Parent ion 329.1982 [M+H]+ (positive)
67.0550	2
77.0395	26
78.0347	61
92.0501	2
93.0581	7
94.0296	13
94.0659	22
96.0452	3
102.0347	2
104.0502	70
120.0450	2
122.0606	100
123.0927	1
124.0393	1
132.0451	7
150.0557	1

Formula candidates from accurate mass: C18H24N4O2 (+3.0 ppm), C10H28N6O4S (+5.0 ppm), C13H25ClN8 (+5.6 ppm); 28 CHNOPSFCl formulas within 10 ppm
Q: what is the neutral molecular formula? C18H24N4O2
Structural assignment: CCOc1cccnc1C(=O)N1CCC(c2cnn(CC)c2)CC1
Which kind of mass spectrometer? Bruker timsTOF Pro 2
Which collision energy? 60 eV
CCS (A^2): 175.4
